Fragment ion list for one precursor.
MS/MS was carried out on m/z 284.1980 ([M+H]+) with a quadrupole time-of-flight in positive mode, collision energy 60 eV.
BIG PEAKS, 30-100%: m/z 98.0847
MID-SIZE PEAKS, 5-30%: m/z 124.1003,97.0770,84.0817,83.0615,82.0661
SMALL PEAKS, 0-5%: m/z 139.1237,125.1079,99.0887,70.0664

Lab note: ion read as [M+H]+, so M = 284.1980 - 1.0073 = 283.1907 Da.
Mass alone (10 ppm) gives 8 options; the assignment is C14H25N3O3, error +4.0 ppm, RDBE 4.
Product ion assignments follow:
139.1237 C8H15N2+, loss of C6H11NO3
124.1003 C7H12N2+, loss of C7H14NO3
98.0847 C5H10N2+, loss of C9H16NO3
97.0770 C5H9N2+, loss of C9H17NO3
84.0817 C5H10N+, loss of C9H16N2O3
83.0615 C4H7N2+, loss of C10H19NO3
82.0661 C5H8N+, loss of C9H18N2O3
Here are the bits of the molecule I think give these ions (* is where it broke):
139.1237 *CN1CCN(C(*)CC)CC1
124.1003 *C(CC)N1CCN(*)CC1
98.0847 *CN1CCN(*)CC1
97.0770 *CN1CCN(*)CC1
Output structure CCC(C(=O)O)N1CCN(CC(=O)N2CCCC2)CC1, formula C14H25N3O3.
